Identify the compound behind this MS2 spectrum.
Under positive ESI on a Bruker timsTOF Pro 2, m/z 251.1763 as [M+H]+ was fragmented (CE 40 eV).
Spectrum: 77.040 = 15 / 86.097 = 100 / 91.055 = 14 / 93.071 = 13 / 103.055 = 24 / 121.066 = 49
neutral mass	250.1681
precursor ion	C14H23N2O2+
diagnostic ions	91.055 = benzyl/tropylium; 77.040 = phenyl
formula	C14H22N2O2
rdbe	5
name	2-(diethylamino)-N-[1-(3-hydroxyphenyl)ethyl]acetamide
smiles	C(C)N(CC)CC(=O)NC(C)c1cccc(O)c1
